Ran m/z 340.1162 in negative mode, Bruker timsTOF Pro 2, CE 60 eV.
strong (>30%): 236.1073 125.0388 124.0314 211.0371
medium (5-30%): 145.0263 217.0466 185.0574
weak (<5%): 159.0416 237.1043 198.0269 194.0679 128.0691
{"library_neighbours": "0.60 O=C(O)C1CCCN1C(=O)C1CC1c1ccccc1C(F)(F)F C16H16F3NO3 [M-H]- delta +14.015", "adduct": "[M-H]-", "neutral_mass": "341.1239", "formula": "C17H18F3NO3", "precursor_ion": "C17H17F3NO3-", "fragments": "236.1073 C16H14NO-, 211.0371 C11H6F3O-, 145.0263 C7H4F3-, 125.0388 C10H5-, 124.0314 C10H4-", "rdbe": "8", "smiles": "O=C(O)C1CCN(C(=O)C2CC2c2cccc(C(F)(F)F)c2)CC1"}
